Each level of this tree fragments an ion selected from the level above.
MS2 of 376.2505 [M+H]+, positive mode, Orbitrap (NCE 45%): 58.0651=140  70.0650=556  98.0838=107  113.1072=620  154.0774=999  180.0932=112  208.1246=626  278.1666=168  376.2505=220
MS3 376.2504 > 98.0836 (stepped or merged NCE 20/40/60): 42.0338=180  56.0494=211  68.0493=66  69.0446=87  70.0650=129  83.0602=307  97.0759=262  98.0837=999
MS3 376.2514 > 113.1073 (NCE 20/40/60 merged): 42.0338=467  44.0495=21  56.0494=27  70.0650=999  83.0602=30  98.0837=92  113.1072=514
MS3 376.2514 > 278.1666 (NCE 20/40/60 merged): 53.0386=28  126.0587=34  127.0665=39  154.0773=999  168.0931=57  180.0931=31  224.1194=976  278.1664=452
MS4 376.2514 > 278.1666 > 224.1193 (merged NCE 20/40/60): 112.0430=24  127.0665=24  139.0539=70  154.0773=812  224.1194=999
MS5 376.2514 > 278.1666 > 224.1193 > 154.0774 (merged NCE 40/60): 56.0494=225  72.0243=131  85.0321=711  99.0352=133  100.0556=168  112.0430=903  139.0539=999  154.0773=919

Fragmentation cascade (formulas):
C20H31FN5O+ -(C15H21FN3O)-> C5H10N2+
C20H31FN5O+ -(C14H18FN3O)-> C6H13N2+
C20H31FN5O+ -(C5H10N2)-> C15H21FN3O+ -(C4H6)-> C11H15FN3O+ -(C4H6O)-> C7H9FN3+
Which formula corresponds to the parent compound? C20H30FN5O. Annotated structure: CCc1ncnc(N2CCC(OCC#CCN3CCN(C)CC3)CC2)c1F.
